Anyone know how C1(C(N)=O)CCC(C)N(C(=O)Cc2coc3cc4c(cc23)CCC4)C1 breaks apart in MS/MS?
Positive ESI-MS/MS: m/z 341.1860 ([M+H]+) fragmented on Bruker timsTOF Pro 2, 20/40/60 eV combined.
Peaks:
mass: 171.0812, 199.0758, 143.1187, 341.1863, 126.0921, 98.0970, 128.0628, 115.0549, 143.0863, 114.0921, 324.1594, 169.0979
Height: 100.0, 69.1, 57.4, 37.6, 29.4, 27.7, 14.5, 13.9, 12.6, 8.3, 7.0, 6.7
